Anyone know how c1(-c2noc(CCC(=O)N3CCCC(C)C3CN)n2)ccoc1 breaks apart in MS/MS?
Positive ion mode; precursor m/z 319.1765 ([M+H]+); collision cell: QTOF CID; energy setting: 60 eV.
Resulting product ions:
112.113: 100.0 <C7H14N+>
166.123: 50.2 <C10H16NO+>
107.061: 27.8 <C6H7N2+>
109.040: 25.2 <C5H5N2O+>
95.086: 24.0 <C7H11+>
193.135: 21.0
135.056: 14.9 <C7H7N2O+>
120.045: 13.9 <C7H6NO+>
83.087: 13.8 <C6H11+>
84.081: 13.2 <C5H10N+>
98.097: 11.9 <C6H12N+>
96.082: 10.2 <C6H10N+>
82.066: 9.0 <C5H8N+>
93.071: 8.6 <C7H9+>
82.030: 8.3 <C4H4NO+>
94.029: 7.7 <C5H4NO+>
Ion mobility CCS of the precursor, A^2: 170.6
